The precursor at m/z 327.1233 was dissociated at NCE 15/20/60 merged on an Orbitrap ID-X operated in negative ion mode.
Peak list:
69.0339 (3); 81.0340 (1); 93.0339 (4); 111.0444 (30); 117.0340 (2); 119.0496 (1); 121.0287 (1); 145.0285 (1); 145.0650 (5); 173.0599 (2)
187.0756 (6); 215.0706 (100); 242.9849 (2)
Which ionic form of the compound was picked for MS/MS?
[M-H]-
Based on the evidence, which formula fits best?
C19H20O5
Identify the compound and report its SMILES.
O=C1CCCC(O)=C1C(C1=C(O)CCCC1=O)c1ccc(O)cc1
What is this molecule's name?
2,2'-(4-Hydroxybenzylidene)bis(3-hydroxy-2-cyclohexene-1-one)
